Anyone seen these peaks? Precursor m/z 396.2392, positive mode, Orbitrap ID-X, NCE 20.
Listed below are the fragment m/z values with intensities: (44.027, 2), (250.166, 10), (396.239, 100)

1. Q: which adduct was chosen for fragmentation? [M+H]+
2. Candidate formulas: C18H34FNO7 (0.0 ppm), C22H29N5O2 (-0.5 ppm), C17H29F4N5O (+2.8 ppm), C21H33NO6 (+2.9 ppm), C16H35Cl2N7 (-3.0 ppm); 18 CHNOPSFCl formulas within 5 ppm
3. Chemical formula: C22H29N5O2
4. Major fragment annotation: 250.166 C12H20N5O+
5. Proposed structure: N1(c2cc(N3CCOCC3)ncn2)CCN(C(=O)Cc2cccc(CC)c2)CC1
